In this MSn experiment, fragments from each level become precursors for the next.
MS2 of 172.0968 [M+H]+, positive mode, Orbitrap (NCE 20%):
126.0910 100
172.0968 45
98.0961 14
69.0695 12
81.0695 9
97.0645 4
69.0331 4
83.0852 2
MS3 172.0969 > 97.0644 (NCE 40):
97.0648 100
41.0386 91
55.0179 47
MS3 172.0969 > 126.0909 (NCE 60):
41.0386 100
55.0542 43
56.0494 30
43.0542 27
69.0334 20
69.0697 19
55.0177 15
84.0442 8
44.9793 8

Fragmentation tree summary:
C8H14NO3+ -(C2H5NO2)-> C6H9O+
C8H14NO3+ -(CH2O2)-> C7H12NO+
Which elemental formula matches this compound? C8H13NO3. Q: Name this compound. 5-oxo-3-(propan-2-yl)pyrrolidine-3-carboxylic acid. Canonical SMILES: CC(C)C1(C(=O)O)CNC(=O)C1.
